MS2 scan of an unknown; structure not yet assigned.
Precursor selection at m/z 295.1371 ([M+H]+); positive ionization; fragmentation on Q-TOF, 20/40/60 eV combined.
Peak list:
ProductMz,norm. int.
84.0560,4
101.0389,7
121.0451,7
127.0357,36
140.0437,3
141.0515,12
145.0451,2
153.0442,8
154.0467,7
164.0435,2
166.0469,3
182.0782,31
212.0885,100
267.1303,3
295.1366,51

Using [M+H]+, the arithmetic 295.1371 - 1.0073 gives 294.1298 Da for M.
25 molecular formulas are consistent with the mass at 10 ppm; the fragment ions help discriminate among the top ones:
C9H22N6OS2 +0.6 ppm, 87%
C9H14N10O2 -1.0 ppm, 83%
C14H16F2N4O +2.1 ppm, 97%
Since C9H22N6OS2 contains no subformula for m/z 121.0451, and C14H16F2N4O yields C8H6F+, the latter is preferred.
The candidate C14H16F2N4O wins on explained fragment intensity; error +2.1 ppm, RDBE 8.
Peak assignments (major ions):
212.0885 C11H12F2NO+, loss of C3H5N3
182.0782 C10H10F2N+, loss of C4H7N3O
154.0467 C8H6F2N+, loss of C6H11N3O
141.0515 C8H7F2+, loss of C6H10N4O
127.0357 C7H5F2+, loss of C7H12N4O
121.0451 C8H6F+, loss of C6H11FN4O
101.0389 C8H5+, loss of C6H12F2N4O
Proposed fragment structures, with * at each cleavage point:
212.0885 *CN1CCOC(c2ccc(F)cc2F)C1
141.0515 *CC(*)c1ccc(F)cc1F
127.0357 *C(*)c1ccc(F)cc1F
Spectrum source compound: Cn1nncc1CN1CCOC(c2ccc(F)cc2F)C1, C14H16F2N4O.
